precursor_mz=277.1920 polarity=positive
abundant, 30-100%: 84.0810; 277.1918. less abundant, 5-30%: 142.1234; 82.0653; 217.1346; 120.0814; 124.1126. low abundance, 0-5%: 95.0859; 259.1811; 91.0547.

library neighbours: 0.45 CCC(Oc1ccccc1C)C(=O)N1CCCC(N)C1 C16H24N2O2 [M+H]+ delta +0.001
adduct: [M+H]+
neutral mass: 276.1838
candidate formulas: C14H29O3P (-2.6 ppm), C15H29ClO2 (-3.2 ppm), C16H24N2O2 (+3.4 ppm), C11H25ClN6 (+6.5 ppm), C11H22F2N6 (-9.7 ppm); 9 CHNOPSFCl formulas within 10 ppm
formula: C16H24N2O2
rdbe: 6
name: 2-[2-(2-hydroxypropyl)pyrrolidin-1-yl]-N-(2-methylphenyl)acetamide
smiles: Cc1ccccc1NC(=O)CN1CCCC1CC(C)O
instrument: Bruker timsTOF Pro 2
collision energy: stepped 20/40/60 eV
ccs: 166.1
